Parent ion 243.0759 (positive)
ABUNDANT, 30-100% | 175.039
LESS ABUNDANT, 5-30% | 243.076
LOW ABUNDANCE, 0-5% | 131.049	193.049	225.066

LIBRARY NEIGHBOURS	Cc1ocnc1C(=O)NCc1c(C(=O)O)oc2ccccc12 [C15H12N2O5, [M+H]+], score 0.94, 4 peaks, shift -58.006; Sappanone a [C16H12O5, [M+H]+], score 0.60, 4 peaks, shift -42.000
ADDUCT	[M+H]+
FORMULA	C13H10N2O3
RDBE	10
SMILES	O=C(O)c1oc2ccccc2c1Cn1cccn1
INSTRUMENT	Orbitrap ID-X
COLLISION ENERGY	NCE 20%
